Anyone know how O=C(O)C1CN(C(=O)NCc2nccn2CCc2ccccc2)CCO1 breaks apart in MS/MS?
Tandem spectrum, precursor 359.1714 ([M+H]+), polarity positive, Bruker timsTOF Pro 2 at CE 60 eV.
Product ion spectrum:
77.039 | 16; 79.055 | 17; 81.045 | 9;
103.055 | 17; 105.071 | 100; 169.077 | 11;
170.085 | 5; 185.108 | 13
Ion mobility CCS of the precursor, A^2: 179.8
